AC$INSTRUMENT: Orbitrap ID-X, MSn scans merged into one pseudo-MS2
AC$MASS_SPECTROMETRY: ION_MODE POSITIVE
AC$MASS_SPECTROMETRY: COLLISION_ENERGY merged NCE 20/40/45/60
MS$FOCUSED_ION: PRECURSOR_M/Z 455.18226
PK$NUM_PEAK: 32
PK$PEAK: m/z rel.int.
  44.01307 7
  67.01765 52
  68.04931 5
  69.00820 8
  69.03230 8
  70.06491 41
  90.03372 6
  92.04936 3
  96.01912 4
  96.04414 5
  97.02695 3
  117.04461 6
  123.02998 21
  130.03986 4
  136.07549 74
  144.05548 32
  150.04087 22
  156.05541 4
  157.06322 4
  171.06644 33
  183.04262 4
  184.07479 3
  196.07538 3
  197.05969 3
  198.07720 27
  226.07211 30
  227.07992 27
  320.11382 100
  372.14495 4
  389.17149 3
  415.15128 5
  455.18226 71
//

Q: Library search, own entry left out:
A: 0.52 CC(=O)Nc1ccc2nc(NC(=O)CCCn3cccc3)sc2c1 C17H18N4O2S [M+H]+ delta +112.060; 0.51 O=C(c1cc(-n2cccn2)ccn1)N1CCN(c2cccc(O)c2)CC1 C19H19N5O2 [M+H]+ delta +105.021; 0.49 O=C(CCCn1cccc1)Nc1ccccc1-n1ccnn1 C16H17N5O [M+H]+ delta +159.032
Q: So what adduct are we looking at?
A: [M+H]+
Q: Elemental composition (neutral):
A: C25H22N6O3
Q: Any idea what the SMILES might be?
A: CC#CC(=O)N1CCC(n2c(=O)n(-c3ccc(Oc4ccccc4)cc3)c3c(N)ncnc32)C1
Q: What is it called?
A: Tirabrutinib
